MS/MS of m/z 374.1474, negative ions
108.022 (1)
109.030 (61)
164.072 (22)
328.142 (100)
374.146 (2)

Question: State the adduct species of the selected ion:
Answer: [M+HCOO]-
Question: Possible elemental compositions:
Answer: C16H19N5O3 (+1.2 ppm), C13H23ClF3N3O (+3.1 ppm), C11H25F2N5S2 (-8.3 ppm), C14H18F3N5O (+8.7 ppm); 41 CHNOPSFCl formulas within 10 ppm
Question: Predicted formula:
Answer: C16H19N5O3
Question: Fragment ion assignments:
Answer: 328.142 C16H18N5O3-; 164.072 C9H10NO2-; 109.030 C6H5O2-
Question: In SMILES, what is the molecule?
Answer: O=C(NCc1nnc2n1CCC2)NCC1COc2ccccc2O1
Question: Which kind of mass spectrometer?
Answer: Bruker timsTOF Pro 2
Question: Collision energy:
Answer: 20 eV
Question: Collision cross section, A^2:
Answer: 192.3
